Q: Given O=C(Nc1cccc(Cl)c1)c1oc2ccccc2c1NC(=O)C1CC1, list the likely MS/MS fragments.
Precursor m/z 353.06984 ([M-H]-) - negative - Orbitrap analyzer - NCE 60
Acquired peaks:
```
41.99803 / 32 (CNO-)
102.03427 / 17 (C7H4N-)
126.01109 / 18 (C6H5ClN-)
132.04477 / 100
133.02881 / 38
159.03172 / 95
200.07085 / 60 (C12H10NO2-)
```
